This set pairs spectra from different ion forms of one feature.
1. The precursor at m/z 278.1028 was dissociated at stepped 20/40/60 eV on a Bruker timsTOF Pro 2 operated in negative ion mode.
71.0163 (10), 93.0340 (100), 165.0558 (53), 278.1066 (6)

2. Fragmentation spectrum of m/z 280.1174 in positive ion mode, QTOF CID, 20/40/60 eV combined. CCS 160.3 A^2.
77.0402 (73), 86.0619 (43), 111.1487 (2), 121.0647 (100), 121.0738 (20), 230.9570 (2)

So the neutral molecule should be 279.1101 from 278.1028 as [M-H]-; 279.1101 from 280.1174 as [M+H]+.
FORMULA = C14H17NO5
FRAGMENTS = from the [M+H]+ precursor, 121.0647 C8H9O+, 86.0619 C4H8NO+, 77.0402 C6H5+
SMILES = CC(Oc1ccccc1)C(=O)N1CCOCC1C(=O)O
